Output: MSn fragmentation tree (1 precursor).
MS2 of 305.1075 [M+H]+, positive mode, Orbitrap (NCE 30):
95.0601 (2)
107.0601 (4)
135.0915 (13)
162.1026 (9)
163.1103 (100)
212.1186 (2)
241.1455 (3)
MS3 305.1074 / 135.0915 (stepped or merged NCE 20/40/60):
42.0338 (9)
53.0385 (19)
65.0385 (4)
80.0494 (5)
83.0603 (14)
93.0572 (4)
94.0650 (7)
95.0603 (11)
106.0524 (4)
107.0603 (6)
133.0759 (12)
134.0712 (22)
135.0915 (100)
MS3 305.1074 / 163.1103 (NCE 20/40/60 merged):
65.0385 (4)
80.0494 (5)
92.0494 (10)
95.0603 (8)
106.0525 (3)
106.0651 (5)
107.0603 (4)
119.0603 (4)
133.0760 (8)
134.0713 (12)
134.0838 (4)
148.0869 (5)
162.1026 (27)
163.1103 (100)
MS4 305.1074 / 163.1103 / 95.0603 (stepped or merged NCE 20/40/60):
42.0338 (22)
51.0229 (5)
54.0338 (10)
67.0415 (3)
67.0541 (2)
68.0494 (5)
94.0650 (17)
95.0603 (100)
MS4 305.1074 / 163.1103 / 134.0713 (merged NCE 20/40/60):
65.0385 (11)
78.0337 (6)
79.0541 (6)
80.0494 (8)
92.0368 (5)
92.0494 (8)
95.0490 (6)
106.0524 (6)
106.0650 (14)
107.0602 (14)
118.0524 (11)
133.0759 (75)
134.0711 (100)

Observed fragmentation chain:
C14H17N4O2S+, minus C6H6N2O2S gives C8H11N2+
C14H17N4O2S+, minus C5H4NO2S gives C9H13N3+, minus C2H5 gives C7H8N3+
What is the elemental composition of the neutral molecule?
C14H16N4O2S
Translate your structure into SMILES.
Cn1cc(C2=CCCN(S(=O)(=O)c3ccccn3)C2)cn1
